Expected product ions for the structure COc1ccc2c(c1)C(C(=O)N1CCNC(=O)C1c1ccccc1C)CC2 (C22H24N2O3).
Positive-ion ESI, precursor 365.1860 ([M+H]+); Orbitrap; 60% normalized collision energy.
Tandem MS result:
+++ [> 30 %]: 147.080 [C10H11O+]. ++ [5–30 %]: 91.054 [C7H7+]. + [≤ 5 %]: 72.044 [C3H6NO+] / 99.055 [C4H7N2O+] / 103.054 [C8H7+] / 117.069 [C9H9+] / 119.085 [C9H11+] / 120.080 [C8H10N+].
